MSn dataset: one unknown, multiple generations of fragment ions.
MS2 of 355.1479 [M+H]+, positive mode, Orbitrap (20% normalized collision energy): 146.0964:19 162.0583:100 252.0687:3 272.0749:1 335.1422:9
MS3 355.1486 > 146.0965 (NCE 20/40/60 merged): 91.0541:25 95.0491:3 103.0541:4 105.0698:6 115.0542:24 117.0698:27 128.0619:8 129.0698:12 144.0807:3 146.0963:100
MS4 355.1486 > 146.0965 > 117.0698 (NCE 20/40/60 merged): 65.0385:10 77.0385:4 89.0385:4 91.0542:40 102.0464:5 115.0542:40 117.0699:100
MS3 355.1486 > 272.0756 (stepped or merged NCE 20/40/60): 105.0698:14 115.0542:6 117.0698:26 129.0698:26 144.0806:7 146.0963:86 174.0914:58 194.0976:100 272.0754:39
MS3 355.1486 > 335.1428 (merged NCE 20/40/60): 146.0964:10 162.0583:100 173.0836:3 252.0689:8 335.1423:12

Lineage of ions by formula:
C17H24FN2O3S+ -(C7H12FNO3S)-> C10H12N+ -(CH3N)-> C9H9+
C17H24FN2O3S+ -(FH)-> C17H23N2O3S+
FORMULA	C17H23FN2O3S
SMILES	c1ccc(C2(F)CCN(C(=O)C3CCCCN3S(C)(=O)=O)C2)cc1
NAME	2-(3-fluoro-3-phenylpyrrolidine-1-carbonyl)-1-methanesulfonylpiperidine
